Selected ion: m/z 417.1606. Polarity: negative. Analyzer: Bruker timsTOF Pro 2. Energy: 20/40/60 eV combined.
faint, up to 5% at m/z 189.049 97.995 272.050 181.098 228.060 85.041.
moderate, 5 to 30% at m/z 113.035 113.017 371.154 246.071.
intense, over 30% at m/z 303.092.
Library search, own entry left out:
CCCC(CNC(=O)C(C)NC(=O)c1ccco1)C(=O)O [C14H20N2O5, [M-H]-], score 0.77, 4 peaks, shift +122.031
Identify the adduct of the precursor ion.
[M+HCOO]-
Which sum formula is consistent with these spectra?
C19H24N4O2S
Annotated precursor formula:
C20H25N4O4S-
Assigned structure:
C=C(C)CCN(CC(=O)NC)C(=O)c1cccc(-n2ccnc2SC)c1
